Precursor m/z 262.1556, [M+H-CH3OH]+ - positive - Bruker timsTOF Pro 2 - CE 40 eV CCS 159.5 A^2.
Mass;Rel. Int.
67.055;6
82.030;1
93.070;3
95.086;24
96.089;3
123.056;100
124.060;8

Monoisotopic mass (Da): 293.1739
Chemical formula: C15H23N3O3
Main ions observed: 123.056 C6H7N2O+; 95.086 C7H11+; 67.055 C5H7+
How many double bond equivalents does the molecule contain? 6
Proposed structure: COC(=O)C1CCCCCC1NC(=O)c1cn(C)nc1C
